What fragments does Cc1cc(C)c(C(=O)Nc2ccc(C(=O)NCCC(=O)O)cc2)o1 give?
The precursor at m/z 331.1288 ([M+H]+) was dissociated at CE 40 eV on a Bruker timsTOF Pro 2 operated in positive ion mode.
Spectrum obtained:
123.045 999
242.082 142
121.029 94
Ion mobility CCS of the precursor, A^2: 187.6
